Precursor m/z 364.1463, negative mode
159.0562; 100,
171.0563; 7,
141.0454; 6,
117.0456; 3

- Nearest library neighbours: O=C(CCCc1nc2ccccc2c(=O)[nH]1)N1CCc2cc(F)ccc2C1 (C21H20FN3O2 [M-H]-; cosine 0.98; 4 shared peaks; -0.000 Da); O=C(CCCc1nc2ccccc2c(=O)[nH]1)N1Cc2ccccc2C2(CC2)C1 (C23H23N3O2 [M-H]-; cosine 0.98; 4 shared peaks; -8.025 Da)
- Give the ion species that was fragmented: [M-H]-
- Anyone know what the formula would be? C21H20FN3O2
- Formula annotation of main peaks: 171.0563 C10H7N2O-, 159.0562 C9H7N2O-, 141.0454 C9H5N2-
- Substructures: amide; benzene ring; pyrimidine; aryl fluoride
- Any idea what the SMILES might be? O=C(CCCc1nc2ccccc2c(=O)[nH]1)N1CCc2c(F)cccc2C1
- MS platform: Bruker timsTOF Pro 2
- Which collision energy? 60 eV
- Collision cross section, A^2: 186.4
